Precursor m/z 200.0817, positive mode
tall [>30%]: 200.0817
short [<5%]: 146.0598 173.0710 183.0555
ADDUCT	[M+H-H2O]+
NEUTRAL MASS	217.0851
FORMULA	C11H11N3O2
GROUPS	carboxylic acid; aniline nitrogen; benzene ring; pyrazole
SMILES	Cn1cc(Nc2ccccc2)c(C(=O)O)n1
INSTRUMENT	Orbitrap ID-X
COLLISION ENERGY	20% (normalized)
